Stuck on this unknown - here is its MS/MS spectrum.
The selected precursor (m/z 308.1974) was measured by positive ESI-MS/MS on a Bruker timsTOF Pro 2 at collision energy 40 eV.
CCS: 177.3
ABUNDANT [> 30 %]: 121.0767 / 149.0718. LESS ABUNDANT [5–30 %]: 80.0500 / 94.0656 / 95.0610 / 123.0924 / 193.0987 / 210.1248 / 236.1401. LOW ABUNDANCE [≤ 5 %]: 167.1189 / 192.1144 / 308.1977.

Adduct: [M+H]+
Formula: C16H25N3O3
Groups: amide; pyrazole
Smiles: CC1Cc2c(nn(C)c2C(=O)NC2CC(OCC)C2)C(C)O1
